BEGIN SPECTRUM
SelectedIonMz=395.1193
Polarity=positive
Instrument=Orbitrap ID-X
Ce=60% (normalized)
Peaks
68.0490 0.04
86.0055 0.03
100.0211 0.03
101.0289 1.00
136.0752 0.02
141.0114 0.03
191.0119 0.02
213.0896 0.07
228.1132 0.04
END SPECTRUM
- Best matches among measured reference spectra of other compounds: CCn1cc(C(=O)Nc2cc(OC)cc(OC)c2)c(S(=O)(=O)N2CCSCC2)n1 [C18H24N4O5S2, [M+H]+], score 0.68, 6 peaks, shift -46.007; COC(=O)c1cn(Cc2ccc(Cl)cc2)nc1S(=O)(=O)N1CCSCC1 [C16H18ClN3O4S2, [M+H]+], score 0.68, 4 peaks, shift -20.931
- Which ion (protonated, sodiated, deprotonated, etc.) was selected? [M+H]+
- Formula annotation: C17H22N4O3S2
- Substructures: amide; sulfonamide; thioether; benzene ring; pyrazole
- Can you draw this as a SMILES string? C1CN(S(=O)(=O)c2nn(C)cc2C(=O)Nc2cc(C)cc(C)c2)CCS1
- Which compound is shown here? N-(3,5-DIMETHYLPHENYL)-1-METHYL-3-(THIOMORPHOLINE-4-SULFONYL)-1H-PYRAZOLE-4-CARBOXAMIDE
